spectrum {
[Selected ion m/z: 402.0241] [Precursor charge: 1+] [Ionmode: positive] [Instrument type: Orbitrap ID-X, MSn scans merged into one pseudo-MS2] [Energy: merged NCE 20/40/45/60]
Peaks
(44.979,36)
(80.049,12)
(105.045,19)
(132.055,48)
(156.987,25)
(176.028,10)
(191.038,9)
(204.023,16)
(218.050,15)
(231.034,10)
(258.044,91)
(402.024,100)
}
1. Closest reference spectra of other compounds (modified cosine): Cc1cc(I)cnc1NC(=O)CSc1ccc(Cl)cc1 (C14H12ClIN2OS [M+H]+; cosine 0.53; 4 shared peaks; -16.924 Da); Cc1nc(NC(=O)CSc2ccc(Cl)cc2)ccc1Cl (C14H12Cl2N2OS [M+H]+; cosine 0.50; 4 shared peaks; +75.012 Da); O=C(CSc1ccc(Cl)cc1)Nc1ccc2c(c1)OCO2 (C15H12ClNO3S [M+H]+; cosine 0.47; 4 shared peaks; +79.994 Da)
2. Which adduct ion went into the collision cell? [M+H]+
3. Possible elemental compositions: C13H17ClFNO6S2 (-0.4 ppm), C17H12ClN5OS2 (-0.9 ppm), C10H14ClF5N3O2PS (+3.8 ppm), C12H16ClNO10S (-3.8 ppm); 107 CHNOPSFCl formulas within 5 ppm
4. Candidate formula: C17H12ClN5OS2
5. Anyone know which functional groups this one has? amide, thioether, benzene ring, aryl chloride
6. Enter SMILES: O=C(CSc1ccc(Cl)cc1)Nc1ccc(-c2nn3cnnc3s2)cc1
